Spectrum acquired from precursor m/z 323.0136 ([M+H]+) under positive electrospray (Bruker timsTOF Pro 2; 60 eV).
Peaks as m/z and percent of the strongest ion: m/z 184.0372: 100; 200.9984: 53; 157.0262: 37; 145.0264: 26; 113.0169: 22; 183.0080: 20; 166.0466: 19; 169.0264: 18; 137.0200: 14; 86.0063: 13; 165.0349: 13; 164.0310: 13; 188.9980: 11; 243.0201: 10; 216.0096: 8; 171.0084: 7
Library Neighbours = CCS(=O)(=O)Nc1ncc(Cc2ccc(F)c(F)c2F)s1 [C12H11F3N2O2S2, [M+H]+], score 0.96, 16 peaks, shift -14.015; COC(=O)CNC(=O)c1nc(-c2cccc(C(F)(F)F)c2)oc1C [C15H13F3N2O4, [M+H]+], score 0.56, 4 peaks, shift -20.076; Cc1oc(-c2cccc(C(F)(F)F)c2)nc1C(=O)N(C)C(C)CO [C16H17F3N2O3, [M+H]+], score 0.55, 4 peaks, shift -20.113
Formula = C11H9F3N2O2S2
Name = N-{5-[(2,3,4-trifluorophenyl)methyl]-1,3-thiazol-2-yl}methanesulfonamide
Smiles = CS(=O)(=O)Nc1ncc(Cc2ccc(F)c(F)c2F)s1
